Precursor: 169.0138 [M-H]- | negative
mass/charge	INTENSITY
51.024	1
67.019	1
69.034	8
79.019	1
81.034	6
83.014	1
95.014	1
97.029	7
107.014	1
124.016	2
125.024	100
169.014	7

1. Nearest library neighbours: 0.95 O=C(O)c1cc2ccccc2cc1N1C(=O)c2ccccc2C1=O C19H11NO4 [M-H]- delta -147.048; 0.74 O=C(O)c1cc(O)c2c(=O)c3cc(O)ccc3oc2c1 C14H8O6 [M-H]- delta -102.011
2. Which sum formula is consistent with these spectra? C7H6O5
3. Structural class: Benzoic acids and derivatives
4. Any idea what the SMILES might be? O=C(O)c1cc(O)c(O)c(O)c1
5. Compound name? Gallic acid
6. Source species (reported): Vitis vinifera, Camellia sinensis and 308 more
7. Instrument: Orbitrap ID-X
8. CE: 30% (normalized)
